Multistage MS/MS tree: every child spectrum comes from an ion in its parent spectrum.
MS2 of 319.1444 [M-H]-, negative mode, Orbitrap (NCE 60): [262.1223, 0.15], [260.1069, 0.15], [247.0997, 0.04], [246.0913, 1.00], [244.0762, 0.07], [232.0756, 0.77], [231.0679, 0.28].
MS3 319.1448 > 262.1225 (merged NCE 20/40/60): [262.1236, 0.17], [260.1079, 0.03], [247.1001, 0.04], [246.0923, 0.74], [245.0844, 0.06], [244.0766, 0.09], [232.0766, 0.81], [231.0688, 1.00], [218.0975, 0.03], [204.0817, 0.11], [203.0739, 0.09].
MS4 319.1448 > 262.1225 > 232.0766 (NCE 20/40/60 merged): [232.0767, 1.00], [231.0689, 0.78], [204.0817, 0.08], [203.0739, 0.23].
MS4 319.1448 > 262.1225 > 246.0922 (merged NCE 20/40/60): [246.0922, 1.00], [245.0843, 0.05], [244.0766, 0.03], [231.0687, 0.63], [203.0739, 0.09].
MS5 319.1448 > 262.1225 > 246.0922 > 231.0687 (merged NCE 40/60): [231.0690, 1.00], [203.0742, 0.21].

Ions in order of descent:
C20H19N2O2- -(C2H3NO)-> C18H16NO- -(C2H6)-> C16H10NO-
C20H19N2O2- -(C2H3NO)-> C18H16NO- -(CH4)-> C17H12NO- -(CH3)-> C16H9NO-
Q: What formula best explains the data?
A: C20H20N2O2
Q: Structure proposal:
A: O=C1CCC(c2c(-c3cccc(OC)c3)[nH]c3ccccc23)N1C
